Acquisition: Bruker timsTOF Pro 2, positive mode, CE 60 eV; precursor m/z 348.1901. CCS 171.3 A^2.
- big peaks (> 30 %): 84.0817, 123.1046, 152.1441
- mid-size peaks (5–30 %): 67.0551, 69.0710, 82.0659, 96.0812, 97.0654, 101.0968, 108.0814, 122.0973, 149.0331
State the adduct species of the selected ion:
[M+H]+
Mass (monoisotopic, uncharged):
347.1821
Which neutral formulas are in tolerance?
C16H24F3N3O2 (+2.2 ppm), C16H27F2N3OS (-4.2 ppm), C16H30ClN3OS (+8.7 ppm); 37 CHNOPSFCl formulas within 10 ppm
What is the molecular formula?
C16H24F3N3O2
Which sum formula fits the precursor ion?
C16H25F3N3O2+
Main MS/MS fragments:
152.1441 C10H18N+, 123.1046 C8H13N+, 101.0968 C6H13O+, 84.0817 C5H10N+, 69.0710 C5H9+
Candidate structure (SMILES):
CCC(C)C(OC)C(=O)N1CCCC(n2ccc(C(F)(F)F)n2)C1
